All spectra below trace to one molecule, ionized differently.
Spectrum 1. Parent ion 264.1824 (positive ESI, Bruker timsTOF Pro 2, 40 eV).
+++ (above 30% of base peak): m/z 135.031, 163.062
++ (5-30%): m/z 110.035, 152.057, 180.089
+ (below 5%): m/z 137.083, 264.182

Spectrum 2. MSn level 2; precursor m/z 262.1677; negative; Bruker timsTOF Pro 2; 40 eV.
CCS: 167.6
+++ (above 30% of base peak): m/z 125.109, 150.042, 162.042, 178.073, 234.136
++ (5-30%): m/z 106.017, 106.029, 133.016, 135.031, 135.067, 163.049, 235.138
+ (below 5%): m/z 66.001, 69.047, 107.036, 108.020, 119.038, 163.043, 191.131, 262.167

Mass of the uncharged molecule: 263.1751 from 264.1824 as [M+H]+, 263.1750 from 262.1677 as [M-H]-.
1. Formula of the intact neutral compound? C13H21N5O
2. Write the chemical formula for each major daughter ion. from the [M-H]- precursor, 234.136 C11H16N5O-; 178.073 C7H8N5O-; 162.042 C6H4N5O-; 150.042 C5H4N5O-; 133.016 C5HN4O-
3. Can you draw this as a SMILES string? CCC(CC)CN(CC)c1nc(=O)c2cn[nH]c2[nH]1
4. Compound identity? 6-[ethyl(2-ethylbutyl)amino]-1H,4H,7H-pyrazolo[3,4-d]pyrimidin-4-one
